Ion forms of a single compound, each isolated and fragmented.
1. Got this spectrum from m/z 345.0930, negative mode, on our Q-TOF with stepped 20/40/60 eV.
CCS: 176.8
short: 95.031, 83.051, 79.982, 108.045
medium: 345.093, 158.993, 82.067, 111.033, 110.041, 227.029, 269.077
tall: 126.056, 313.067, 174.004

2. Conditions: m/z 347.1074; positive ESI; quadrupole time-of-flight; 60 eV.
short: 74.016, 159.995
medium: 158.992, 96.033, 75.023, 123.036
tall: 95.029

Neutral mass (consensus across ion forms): 346.1003 from 345.0930 as [M-H]-; 346.1001 from 347.1074 as [M+H]+
Q: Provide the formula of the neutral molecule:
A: C14H19FN2O5S
Q: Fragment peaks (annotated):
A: from the [M-H]- precursor, 313.067 C13H14FN2O4S-, 174.004 C6H5FNO2S-, 158.993 C6H4FO2S-, 126.056 C6H8NO2-, 82.067 C5H8N-
Q: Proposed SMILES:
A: COC(=O)C(C)(C)NC(=O)CCNS(=O)(=O)c1ccc(F)cc1
